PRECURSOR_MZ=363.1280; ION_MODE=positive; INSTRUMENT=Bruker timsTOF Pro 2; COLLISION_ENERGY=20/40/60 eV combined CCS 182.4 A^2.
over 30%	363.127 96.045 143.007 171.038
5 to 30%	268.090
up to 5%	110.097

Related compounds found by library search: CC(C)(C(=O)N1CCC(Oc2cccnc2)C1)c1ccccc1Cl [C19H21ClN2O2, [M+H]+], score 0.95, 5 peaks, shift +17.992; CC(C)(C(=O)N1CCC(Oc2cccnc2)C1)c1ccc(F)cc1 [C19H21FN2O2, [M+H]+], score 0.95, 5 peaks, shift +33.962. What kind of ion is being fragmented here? [M+H]+. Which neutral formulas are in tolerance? C15H22O10 (-1.6 ppm), C19H20ClFN2O2 (+2.7 ppm), C13H22ClF3N2O4 (-3.6 ppm), C16H24ClFN2O2S (-6.6 ppm); 107 CHNOPSFCl formulas within 10 ppm. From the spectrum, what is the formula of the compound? C19H20ClFN2O2. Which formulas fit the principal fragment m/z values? 268.090 C14H16ClFNO+; 171.038 C9H9ClF+; 110.097 C7H12N+. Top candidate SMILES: CC(C)(C(=O)N1CCC(Oc2cccnc2)C1)c1ccc(Cl)cc1F.
